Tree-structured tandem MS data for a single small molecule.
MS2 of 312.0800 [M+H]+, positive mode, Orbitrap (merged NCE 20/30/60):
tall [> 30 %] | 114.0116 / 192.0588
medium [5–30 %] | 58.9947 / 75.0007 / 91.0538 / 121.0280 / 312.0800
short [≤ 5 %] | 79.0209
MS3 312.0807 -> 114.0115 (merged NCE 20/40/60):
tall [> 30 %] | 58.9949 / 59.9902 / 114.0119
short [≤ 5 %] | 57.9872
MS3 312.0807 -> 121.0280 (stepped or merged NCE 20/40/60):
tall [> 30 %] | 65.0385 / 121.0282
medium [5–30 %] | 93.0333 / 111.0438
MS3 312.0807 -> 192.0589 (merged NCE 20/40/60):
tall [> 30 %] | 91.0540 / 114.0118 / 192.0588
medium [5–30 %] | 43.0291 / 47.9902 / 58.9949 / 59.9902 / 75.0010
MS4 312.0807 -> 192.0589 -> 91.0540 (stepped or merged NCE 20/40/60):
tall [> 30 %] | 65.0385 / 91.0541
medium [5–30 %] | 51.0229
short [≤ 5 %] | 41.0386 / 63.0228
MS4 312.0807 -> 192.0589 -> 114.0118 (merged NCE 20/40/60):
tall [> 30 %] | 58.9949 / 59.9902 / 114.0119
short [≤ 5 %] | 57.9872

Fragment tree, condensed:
C16H14N3O2S+ -(C13H10O2)-> C3H4N3S+
C16H14N3O2S+ -(C9H9N3S)-> C7H5O2+
C16H14N3O2S+ -(C7H4O2)-> C9H10N3S+ -(C2H3N3S)-> C7H7+
C16H14N3O2S+ -(C7H4O2)-> C9H10N3S+ -(C6H6)-> C3H4N3S+
formula: C16H13N3O2S
smiles: O=C(Nc1nnc(Cc2ccccc2)s1)c1ccccc1O
